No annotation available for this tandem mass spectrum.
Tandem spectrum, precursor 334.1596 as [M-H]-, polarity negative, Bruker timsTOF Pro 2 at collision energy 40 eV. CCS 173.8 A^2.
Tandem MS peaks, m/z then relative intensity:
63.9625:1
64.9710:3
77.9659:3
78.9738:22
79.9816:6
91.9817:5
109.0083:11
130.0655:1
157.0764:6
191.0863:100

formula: C17H25N3O2S
smiles: CN(C1CCCCC1)S(=O)(=O)NCCc1c[nH]c2ccccc12
